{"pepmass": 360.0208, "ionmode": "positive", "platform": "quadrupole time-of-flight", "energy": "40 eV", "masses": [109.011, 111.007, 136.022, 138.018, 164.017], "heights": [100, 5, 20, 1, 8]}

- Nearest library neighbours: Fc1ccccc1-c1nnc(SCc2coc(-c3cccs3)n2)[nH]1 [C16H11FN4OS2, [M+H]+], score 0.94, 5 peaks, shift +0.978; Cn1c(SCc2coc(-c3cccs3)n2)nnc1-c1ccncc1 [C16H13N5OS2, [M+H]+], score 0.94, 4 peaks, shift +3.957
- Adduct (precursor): [M+H]+
- Possible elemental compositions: C16H10ClN3O3S (+1.1 ppm), C11H10ClF4N3O2S (+4.7 ppm), C9H12F2N3O6PS (-4.8 ppm); 137 CHNOPSFCl formulas within 10 ppm
- Molecular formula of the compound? C16H10ClN3O3S
- Fragment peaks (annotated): 164.017 C8H6NOS+; 136.022 C7H6NS+
- Give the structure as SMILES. s1cccc1-c1nc(Cn2c(-c3ccccc3Cl)noc2=O)co1
